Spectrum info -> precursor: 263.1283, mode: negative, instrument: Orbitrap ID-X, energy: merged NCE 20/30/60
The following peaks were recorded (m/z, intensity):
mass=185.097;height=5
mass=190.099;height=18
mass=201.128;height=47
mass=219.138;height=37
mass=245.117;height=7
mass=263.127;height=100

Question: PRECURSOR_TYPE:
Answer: [M-H]-
Question: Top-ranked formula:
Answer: C15H20O4
Question: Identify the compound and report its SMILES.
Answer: C=C1C(=O)OC2C1C(O)CC1(C)C(O)CC=C(C)C21
Question: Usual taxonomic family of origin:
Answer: Asteraceae
